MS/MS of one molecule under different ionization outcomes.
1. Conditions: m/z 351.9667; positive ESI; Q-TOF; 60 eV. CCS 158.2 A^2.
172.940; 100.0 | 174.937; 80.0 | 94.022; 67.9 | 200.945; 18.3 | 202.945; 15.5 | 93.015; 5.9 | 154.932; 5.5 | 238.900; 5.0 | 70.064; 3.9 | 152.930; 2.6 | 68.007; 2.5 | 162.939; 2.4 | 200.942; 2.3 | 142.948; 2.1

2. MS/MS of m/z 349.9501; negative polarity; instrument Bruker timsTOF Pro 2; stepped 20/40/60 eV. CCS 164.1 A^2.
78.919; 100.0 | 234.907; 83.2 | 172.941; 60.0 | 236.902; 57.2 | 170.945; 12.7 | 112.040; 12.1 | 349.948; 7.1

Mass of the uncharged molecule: 350.9594 from 351.9667 as [M+H]+; 350.9574 from 349.9501 as [M-H]-.
Which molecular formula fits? C11H11BrFNO4S. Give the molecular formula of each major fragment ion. from the [M+H]+ precursor, 172.940 C6H3BrF+; 94.022 C6H3F+; 93.015 C6H2F+; 70.064 C4H8N+. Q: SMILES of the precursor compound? O=C(O)C1CCCN1S(=O)(=O)c1cccc(Br)c1F. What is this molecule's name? 1-(3-bromo-2-fluorobenzenesulfonyl)pyrrolidine-2-carboxylic acid.
